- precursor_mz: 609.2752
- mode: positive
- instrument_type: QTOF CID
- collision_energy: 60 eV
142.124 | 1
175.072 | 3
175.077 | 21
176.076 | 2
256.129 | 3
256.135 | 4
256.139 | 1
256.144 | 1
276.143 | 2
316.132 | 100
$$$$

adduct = [2M+Na]+
formula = C16H20FNO3
precursor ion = C32H40F2N2NaO6+
groups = amide; alcohol; methoxy; benzene ring; pyrrolidine
smiles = c1(C2CC2)cc(C(=O)N2CC(F)CC2CO)ccc1OC
